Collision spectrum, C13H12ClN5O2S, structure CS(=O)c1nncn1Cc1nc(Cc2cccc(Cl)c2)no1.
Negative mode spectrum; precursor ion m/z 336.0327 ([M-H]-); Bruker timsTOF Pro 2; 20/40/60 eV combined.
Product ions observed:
78.0099; 0.09 "C3N3-" / 87.9737; 0.07
96.0203; 0.31 / 106.0049; 0.12
114.9842; 1.00 / 120.0312; 0.14 "C4H2N5-"
121.0148; 0.07 / 130.0074; 0.95 "C3H4N3OS-"
148.0258; 0.97 "C5H2N5O-" / 211.0168; 0.19 "C6H5N5O2S-"
220.0283; 0.25 / 336.0332; 0.18 "C13H11ClN5O2S-"
CCS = 182.7
